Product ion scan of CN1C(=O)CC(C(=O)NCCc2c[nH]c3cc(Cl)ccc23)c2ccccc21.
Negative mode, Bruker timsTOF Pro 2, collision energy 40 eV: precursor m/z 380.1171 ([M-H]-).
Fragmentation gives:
103.055 9 C8H7-
130.066 38 C9H8N-
132.081 17 C9H10N-
158.061 100 C10H8NO-
160.077 80 C10H10NO-
163.019 4
176.072 3 C10H10NO2-
186.056 29 C11H8NO2-
193.053 20 C10H10ClN2-
203.082 39 C11H11N2O2-
380.118 15 C21H19ClN3O2-
CCS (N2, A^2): 181.0
